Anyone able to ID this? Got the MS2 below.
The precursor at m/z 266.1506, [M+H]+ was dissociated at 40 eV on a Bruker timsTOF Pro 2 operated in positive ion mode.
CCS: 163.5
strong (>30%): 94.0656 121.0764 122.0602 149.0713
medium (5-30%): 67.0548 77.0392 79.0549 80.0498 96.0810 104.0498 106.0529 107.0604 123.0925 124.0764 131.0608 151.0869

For [M+H]+ the neutral molecule weighs 266.1506 - 1.0073 = 265.1433.
10 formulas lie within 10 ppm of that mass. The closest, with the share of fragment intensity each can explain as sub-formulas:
C13H19N3O3 +2.6 ppm, 100%
C7H20N7O2P +6.5 ppm, 71%
C11H16FN7 -6.8 ppm, 97%
Since C13H19N3O3 explains more fragment intensity than any rival, it was chosen (+2.6 ppm, RDBE 6).
Product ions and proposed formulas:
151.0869 C8H11N2O+, loss of C5H9NO2
149.0713 C8H9N2O+, loss of C5H11NO2
131.0608 C8H7N2+, loss of C5H13NO3
121.0764 C7H9N2+, loss of C6H11NO3
94.0656 C6H8N+, loss of C7H12N2O3
Verdict: 2-{1-[4-(propan-2-yl)pyrimidin-5-yl]-N-propylformamido}acetic acid, formula C13H19N3O3, SMILES C(C)(C)c1ncncc1C(=O)N(CCC)CC(=O)O.
